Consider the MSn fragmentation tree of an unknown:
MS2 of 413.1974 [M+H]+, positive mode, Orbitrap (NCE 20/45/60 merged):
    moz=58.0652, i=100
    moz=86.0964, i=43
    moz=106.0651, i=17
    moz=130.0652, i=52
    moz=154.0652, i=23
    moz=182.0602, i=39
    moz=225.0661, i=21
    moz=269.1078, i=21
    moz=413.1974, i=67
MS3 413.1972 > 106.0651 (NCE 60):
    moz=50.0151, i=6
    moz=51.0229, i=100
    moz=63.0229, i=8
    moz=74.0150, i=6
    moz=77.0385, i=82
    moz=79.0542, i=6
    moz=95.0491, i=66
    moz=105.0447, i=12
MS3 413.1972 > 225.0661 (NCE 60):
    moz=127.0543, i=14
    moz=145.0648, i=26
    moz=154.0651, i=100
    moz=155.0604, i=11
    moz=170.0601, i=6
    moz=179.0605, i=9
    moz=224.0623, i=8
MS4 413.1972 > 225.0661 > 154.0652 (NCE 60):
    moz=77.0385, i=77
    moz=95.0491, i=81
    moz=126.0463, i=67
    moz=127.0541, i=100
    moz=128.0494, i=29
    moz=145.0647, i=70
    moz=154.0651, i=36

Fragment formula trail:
C25H25N4O2+ -(C12H16N2)-> C13H9N2O2+ -(C2HNO2)-> C11H8N+
FORMULA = C25H24N4O2
NAME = bisindolylmaleimide i
SMILES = CN(C)CCCn1cc(C2=C(c3c[nH]c4ccccc34)C(=O)NC2=O)c2ccccc21
